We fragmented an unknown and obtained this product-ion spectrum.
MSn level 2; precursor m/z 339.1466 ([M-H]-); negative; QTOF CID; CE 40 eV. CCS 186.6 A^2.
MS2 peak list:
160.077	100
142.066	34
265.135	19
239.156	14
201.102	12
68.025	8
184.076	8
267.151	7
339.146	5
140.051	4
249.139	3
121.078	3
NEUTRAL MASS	340.1535
PRECURSOR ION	C18H19N4O3-
FRAGMENTS	160.077 C10H10NO-; 142.066 C10H8N-; 68.025 C2H2N3-
FORMULA	C18H20N4O3
RDBE	11
GROUPS	carboxylic acid; amide; benzene ring
SMILES	O=C(NC1CC(C(=O)O)CC1n1ccnn1)c1ccc2c(c1)CCC2
